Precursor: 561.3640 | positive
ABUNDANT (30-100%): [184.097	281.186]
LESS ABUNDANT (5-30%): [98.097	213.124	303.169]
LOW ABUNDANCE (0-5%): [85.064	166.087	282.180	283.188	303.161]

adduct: [2M+H]+
formula: C15H24N2O3
smiles: O=C(NCC1CCCO1)C1CC(=O)N(C2CCCC2)C1
name: 1-cyclopentyl-5-oxo-N-[(oxolan-2-yl)methyl]pyrrolidine-3-carboxamide
instrument: Bruker timsTOF Pro 2
collision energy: 40 eV
ccs: 244.8
